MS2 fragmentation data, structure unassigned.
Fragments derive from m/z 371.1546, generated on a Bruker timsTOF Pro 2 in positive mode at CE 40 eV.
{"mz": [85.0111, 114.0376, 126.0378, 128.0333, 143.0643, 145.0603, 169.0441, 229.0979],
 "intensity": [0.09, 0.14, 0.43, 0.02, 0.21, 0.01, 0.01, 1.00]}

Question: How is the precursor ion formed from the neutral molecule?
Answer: [M+H]+
Question: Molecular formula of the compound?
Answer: C19H22N4O2S
Question: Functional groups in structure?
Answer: amide; phenol; benzene ring; pyrazole; thiazole
Question: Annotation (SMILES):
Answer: n1(-c2cccc(C(C)C)c2)cc(O)c(C(=O)NCCc2csc(C)n2)n1
Question: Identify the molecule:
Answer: 4-hydroxy-N-[2-(2-methyl-1,3-thiazol-4-yl)ethyl]-1-[3-(propan-2-yl)phenyl]-1H-pyrazole-3-carboxamide
